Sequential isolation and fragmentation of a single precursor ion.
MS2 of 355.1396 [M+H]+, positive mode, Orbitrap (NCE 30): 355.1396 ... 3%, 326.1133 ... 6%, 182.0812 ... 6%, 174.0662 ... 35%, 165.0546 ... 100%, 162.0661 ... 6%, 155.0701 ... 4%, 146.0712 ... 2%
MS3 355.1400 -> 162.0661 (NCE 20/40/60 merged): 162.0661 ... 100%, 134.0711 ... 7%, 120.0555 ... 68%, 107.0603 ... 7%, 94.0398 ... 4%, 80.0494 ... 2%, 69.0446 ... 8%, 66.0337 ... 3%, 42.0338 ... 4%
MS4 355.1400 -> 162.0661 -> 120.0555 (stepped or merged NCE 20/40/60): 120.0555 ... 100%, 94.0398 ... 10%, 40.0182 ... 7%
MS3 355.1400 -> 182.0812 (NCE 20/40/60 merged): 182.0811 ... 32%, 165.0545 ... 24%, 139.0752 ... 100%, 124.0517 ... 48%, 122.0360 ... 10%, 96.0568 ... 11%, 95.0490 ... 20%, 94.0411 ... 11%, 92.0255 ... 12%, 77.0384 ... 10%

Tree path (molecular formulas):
C18H19N4O4+ -(C10H11NO3)-> C8H8N3O+ -(C2H2O)-> C6H6N3+
C18H19N4O4+ -(C9H7N3O)-> C9H12NO3+
- Give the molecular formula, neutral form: C18H18N4O4
- Proposed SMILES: COc1cc(OC)cc(C(=O)N2CCc3nc4cc[nH]n4c(=O)c3C2)c1
